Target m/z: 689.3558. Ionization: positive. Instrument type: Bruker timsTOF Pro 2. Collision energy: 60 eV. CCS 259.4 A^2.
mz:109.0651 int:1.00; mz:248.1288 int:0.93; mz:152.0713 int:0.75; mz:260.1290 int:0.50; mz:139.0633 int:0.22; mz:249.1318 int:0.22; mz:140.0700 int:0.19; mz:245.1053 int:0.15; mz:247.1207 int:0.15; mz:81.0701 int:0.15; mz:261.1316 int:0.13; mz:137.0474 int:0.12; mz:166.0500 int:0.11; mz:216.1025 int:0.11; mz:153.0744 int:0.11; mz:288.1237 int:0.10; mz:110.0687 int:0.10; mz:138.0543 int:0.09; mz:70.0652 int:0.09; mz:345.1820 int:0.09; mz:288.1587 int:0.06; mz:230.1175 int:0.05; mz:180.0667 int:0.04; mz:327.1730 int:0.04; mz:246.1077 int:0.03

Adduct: [2M+H]+
Formula: C19H24N2O4
Fragments: 260.1290 C15H18NO3+, 248.1288 C14H18NO3+, 152.0713 C8H10NO2+, 140.0700 C7H10NO2+, 109.0651 C7H9O+
Smiles: COc1ccc(NC(=O)C2C3CCCC32)cc1OCC(=O)NC1CC1
